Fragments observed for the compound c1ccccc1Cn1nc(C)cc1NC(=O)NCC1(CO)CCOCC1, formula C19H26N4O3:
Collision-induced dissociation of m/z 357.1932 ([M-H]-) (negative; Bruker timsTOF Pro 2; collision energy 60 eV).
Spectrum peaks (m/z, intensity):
- 30-100%: 95.0497 [C6H7O-]
- 5-30%: 83.0506 [C5H7O-]	113.0603 [C6H9O2-]	184.0875 [C11H10N3-]
- 0-5%: 67.0190 [C4H3O-]	81.0457 [C4H5N2-]	108.0576 [C5H6N3-]
